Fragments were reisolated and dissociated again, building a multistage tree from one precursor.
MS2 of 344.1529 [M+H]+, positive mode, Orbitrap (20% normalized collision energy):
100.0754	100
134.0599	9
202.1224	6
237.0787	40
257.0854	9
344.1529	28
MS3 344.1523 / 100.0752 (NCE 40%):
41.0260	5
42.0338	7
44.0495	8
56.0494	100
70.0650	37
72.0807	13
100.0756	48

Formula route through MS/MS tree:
C17H22N5OS+, minus C12H12N4S gives C5H10NO+
Molecular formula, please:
C17H21N5OS
Structure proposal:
CCC(c1ccccc1)c1nn2c(CN3CCOCC3)nnc2s1
Q: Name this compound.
3-(morpholin-4-ylmethyl)-6-(1-phenylpropyl)[1,2,4]triazolo[3,4-b][1,3,4]thiadiazole
